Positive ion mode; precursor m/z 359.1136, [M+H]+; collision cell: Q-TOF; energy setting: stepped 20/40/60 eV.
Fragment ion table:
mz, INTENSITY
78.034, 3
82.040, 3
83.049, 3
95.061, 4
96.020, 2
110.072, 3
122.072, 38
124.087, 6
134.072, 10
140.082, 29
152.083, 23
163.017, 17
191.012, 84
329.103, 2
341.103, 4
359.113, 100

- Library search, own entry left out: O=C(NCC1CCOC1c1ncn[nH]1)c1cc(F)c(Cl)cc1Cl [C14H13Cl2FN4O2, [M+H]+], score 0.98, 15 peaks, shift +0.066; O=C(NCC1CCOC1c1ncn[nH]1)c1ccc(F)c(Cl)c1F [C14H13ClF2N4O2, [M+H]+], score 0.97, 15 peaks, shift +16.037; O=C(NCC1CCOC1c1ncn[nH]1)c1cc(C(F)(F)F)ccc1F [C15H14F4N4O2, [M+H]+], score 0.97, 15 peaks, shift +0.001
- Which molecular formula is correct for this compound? C15H14F4N4O2
- Suggested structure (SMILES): O=C(NCC1CCOC1c1ncn[nH]1)c1cccc(C(F)(F)F)c1F
- What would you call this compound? 2-fluoro-N-{[(2S,3S)-2-(1H-1,2,4-triazol-5-yl)oxolan-3-yl]methyl}-3-(trifluoromethyl)benzamide
